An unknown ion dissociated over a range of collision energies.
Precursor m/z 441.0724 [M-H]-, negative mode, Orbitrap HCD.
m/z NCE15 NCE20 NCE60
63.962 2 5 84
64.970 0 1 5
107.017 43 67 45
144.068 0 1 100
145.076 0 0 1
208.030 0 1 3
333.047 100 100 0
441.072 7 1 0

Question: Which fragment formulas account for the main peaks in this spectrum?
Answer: 333.047 C16H14ClN2O2S-, 107.017 C3H7O2S-, 63.962 O2S-
Question: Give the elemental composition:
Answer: C19H23ClN2O4S2
Question: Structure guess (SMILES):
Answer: CCCS(=O)(=O)N1CCCc2cc(NS(=O)(=O)Cc3ccccc3Cl)ccc21
